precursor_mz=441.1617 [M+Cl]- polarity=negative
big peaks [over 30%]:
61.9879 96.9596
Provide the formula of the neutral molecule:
C21H30N2O4S
Annotate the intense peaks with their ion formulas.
96.9596 HO4S-
Any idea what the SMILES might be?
O=C(CC1CC2CCC1C2)NCc1ccccc1CS(=O)(=O)N1CCOCC1
Instrument:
Orbitrap ID-X
Energy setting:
NCE 60%
